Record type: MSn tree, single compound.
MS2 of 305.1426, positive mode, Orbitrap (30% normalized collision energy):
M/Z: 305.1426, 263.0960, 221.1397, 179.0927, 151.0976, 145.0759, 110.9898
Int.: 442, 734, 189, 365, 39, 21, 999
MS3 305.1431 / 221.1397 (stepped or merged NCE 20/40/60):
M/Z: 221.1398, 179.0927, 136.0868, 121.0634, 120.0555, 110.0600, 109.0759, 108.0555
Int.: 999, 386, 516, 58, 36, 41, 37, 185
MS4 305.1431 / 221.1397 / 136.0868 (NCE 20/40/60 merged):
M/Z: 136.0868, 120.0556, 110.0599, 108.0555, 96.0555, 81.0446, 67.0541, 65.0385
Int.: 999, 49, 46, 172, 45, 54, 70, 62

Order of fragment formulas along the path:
C15H21N4OS+, minus C4H4S gives C11H17N4O+, minus C4H7NO gives C7H10N3+
Question: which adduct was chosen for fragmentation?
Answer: [M+H]+
Question: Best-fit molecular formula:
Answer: C15H20N4OS
Question: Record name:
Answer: 4-[4-(PROPAN-2-YL)-4H-1,2,4-TRIAZOL-3-YL]-1-(THIOPHENE-2-CARBONYL)PIPERIDINE
Question: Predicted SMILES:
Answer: CC(C)n1cnnc1C1CCN(C(=O)c2cccs2)CC1
